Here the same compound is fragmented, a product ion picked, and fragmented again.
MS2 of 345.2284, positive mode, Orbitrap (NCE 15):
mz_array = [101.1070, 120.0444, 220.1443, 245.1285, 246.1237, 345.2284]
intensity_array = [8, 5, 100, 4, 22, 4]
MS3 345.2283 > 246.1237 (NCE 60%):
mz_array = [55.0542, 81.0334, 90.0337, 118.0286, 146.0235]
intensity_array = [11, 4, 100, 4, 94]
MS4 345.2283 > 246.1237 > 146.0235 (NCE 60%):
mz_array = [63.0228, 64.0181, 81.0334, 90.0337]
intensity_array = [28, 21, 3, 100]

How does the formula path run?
C19H29N4O2+ -(C6H13N)-> C13H16N3O2+ -(C5H12N2)-> C8H4NO2+
Q: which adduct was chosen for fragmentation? [M+H]+. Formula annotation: C19H28N4O2. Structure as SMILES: CN1CCN(C(=O)c2ccccc2NC(=O)NC2CCCCC2)CC1.
